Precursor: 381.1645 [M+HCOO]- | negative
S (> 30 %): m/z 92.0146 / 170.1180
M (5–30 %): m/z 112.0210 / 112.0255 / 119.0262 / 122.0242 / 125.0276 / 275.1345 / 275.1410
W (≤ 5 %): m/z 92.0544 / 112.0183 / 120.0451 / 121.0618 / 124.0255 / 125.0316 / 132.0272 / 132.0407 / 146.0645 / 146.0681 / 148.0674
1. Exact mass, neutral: 336.1661
2. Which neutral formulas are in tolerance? C15H23F3N2O3 (+0.7 ppm), C19H26FO2P (+2.5 ppm), C9H24F3N6O2P (+3.7 ppm), C13H25FN4O3S (+9.4 ppm); 39 CHNOPSFCl formulas within 10 ppm
3. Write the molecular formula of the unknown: C15H23F3N2O3
4. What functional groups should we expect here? amide; pyrrolidine; trifluoromethyl
5. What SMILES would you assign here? C1C(C(F)(F)F)C(C(N)=O)CN1C(=O)C(C)(C)C1CCOCC1
6. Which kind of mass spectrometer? Bruker timsTOF Pro 2
7. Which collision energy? 60 eV
8. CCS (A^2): 177.6
